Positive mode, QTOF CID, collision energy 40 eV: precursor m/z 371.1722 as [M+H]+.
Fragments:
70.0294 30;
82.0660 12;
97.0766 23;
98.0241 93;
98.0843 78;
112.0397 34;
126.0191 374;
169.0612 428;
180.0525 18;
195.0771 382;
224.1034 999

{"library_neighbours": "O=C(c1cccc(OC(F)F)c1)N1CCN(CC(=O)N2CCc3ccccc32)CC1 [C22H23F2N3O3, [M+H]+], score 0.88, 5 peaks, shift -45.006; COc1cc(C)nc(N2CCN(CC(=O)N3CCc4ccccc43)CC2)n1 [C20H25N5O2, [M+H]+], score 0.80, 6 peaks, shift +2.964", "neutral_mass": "370.1641", "candidate_formulas": "C19H22N4O4 (+2.2 ppm), C19H30O3S2 (+3.5 ppm), C16H24ClFN6O (-9.4 ppm); 76 CHNOPSFCl formulas within 10 ppm", "formula": "C19H22N4O4", "fragments": "224.1034 C10H14N3O3+; 195.0771 C9H11N2O3+; 169.0612 C7H9N2O3+; 126.0191 C5H4NO3+; 98.0241 C4H4NO2+", "groups": "amide, methoxy, tertiary amine, benzene ring, piperazine", "smiles": "COc1cc(C(=O)N2CCN(CC(=O)N3CCc4ccccc43)CC2)on1"}
